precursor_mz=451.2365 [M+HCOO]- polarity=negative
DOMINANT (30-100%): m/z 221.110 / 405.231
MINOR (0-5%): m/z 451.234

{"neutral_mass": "406.2380", "candidate_formulas": "C21H31FN4O3 (+0.7 ppm), C11H32F2N10O2S (-3.8 ppm), C24H38OS2 (+4.7 ppm), C22H40Cl2O2 (-5.5 ppm); 56 CHNOPSFCl formulas within 10 ppm", "formula": "C21H31FN4O3", "fragments": "405.231 C21H30FN4O3-; 221.110 C12H14FN2O-", "name": "4-(4-fluorobenzamido)-N-[2-methyl-2-(morpholin-4-yl)propyl]piperidine-1-carboxamide", "smiles": "CC(C)(CNC(=O)N1CCC(NC(=O)c2ccc(F)cc2)CC1)N1CCOCC1", "instrument": "Bruker timsTOF Pro 2", "collision_energy": "20 eV", "ccs": "210.7"}
